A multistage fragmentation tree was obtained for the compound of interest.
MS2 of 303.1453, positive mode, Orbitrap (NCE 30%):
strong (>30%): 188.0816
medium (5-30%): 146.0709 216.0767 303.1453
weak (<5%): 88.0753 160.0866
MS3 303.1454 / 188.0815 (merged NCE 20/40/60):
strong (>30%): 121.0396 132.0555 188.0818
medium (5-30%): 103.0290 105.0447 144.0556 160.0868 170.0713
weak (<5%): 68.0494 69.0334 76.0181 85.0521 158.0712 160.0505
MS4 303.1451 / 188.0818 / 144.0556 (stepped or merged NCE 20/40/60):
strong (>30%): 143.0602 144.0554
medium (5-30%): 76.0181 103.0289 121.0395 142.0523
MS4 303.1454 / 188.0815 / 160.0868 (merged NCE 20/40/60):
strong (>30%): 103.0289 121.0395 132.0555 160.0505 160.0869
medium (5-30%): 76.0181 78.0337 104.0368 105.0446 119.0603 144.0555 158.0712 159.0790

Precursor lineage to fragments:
C15H19N4O3+, minus C5H9NO2 gives C10H10N3O+, minus C2H4O gives C8H6N3+
C15H19N4O3+, minus C5H9NO2 gives C10H10N3O+, minus CO gives C9H10N3+
1. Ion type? [M+H]+
2. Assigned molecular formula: C15H18N4O3
3. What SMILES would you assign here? n1ccc(C#N)cc1N1CCOC(C(=O)N2CCOCC2)C1
